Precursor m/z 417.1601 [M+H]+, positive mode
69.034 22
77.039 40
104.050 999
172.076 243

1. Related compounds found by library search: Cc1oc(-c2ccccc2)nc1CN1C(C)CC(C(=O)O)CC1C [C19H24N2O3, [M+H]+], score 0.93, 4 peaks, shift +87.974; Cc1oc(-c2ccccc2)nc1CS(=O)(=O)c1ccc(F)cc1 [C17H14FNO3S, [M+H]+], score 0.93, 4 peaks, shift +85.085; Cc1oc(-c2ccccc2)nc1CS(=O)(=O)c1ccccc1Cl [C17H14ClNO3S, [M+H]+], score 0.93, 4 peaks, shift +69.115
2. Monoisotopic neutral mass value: 416.1518
3. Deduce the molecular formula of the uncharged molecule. C20H24N4O4S
4. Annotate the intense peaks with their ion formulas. 172.076 C11H10NO+; 77.039 C6H5+
5. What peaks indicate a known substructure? 77.039 = phenyl
6. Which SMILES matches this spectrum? Cc1nn(Cc2nc(-c3ccccc3)oc2C)c(C)c1S(=O)(=O)N1CCOCC1
7. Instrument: Bruker timsTOF Pro 2
8. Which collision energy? 60 eV
9. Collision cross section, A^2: 202.9
